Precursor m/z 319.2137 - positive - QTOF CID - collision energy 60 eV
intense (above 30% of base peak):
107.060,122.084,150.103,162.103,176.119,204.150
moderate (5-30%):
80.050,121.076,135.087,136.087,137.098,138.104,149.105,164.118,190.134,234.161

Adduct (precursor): [M+H]+. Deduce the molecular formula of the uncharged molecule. C17H26N4O2. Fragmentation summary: 204.150 C12H18N3+, 190.134 C11H16N3+, 176.119 C10H14N3+, 162.103 C9H12N3+, 150.103 C8H12N3+, 122.084 C7H10N2+, 121.076 C7H9N2+, 107.060 C6H7N2+. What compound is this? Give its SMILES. C1CC(C(N)=O)C(C2CCN(c3cc(CC)nc(C)n3)CC2)O1.
